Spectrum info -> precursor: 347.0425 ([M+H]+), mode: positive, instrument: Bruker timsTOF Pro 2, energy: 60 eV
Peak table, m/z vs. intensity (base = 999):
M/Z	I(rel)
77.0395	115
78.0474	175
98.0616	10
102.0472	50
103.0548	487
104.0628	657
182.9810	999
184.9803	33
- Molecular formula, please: C13H19BrN2O2S
- Elucidated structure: Cc1cccc(CN2CCCC(S(N)(=O)=O)C2)c1Br
- Identity: 1-[(2-bromo-3-methylphenyl)methyl]piperidine-3-sulfonamide
